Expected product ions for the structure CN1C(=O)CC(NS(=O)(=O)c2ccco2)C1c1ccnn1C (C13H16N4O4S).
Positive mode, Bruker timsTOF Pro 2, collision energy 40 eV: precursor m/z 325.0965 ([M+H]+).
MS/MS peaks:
strong (>30%): 83.061 111.056 163.075
medium (5-30%): 95.061 96.068 119.061 120.069 121.069 130.980 136.087 137.095 194.117
Collision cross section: 172.8
